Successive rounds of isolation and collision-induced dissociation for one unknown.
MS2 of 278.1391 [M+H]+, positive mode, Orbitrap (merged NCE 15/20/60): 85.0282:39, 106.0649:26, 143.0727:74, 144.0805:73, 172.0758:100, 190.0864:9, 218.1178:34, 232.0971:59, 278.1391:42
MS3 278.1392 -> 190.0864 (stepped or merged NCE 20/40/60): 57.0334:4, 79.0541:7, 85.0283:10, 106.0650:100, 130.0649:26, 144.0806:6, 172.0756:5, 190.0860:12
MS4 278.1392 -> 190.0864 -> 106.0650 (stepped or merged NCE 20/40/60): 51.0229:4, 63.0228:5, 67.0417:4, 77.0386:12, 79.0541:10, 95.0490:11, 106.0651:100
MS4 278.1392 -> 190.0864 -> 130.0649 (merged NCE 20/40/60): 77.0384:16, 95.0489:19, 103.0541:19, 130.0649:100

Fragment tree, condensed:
C15H20NO4+ -(C4H8O2)-> C11H12NO2+ -(C4H4O2)-> C7H8N+
C15H20NO4+ -(C4H8O2)-> C11H12NO2+ -(C2H4O2)-> C9H8N+
FORMULA	C15H19NO4
SMILES	CCOC1CC1C(=O)Nc1ccc(CCC(=O)O)cc1
